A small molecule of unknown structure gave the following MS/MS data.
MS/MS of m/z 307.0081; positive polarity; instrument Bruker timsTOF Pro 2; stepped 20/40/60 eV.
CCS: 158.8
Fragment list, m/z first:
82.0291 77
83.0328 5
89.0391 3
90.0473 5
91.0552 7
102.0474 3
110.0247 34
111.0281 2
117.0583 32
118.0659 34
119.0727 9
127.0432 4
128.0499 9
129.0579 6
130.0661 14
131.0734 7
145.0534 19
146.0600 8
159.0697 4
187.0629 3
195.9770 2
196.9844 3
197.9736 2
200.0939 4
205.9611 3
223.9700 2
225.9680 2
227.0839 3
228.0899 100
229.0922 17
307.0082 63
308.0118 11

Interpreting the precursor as [M+H]+ gives M = 307.0081 - 1.0073, i.e. 306.0008 Da.
Allowing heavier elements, C13H11BrN2O2 fits at +1.4 ppm (RDBE 9).
What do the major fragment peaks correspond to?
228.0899 C13H12N2O2+, loss of a bromine radical (Br)
145.0534 C9H7NO+, loss of C4H5BrNO
130.0661 C9H8N+, loss of C4H4BrNO2
128.0499 C9H6N+, loss of C4H6BrNO2
118.0659 C8H8N+, loss of C5H4BrNO2
117.0583 C8H7N+, loss of C5H5BrNO2
110.0247 C5H4NO2+, loss of C8H8BrN
91.0552 C7H7+, loss of C6H5BrN2O2; benzyl/tropylium
82.0291 C4H4NO+, loss of C9H8BrNO
Product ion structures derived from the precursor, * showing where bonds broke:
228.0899 *c1ccc2c(c1)N(C(=O)c1cc(C)no1)CC2
145.0534 *C(=O)N1CCc2ccc(*)cc21
118.0659 *c1ccc2c(c1)N(*)CC2
117.0583 *c1ccc2c(c1)N(*)CC2
Hit: 6-bromo-1-(3-methyl-1,2-oxazole-5-carbonyl)-2,3-dihydro-1H-indole, C13H11BrN2O2, Cc1cc(C(=O)N2CCc3ccc(Br)cc32)on1
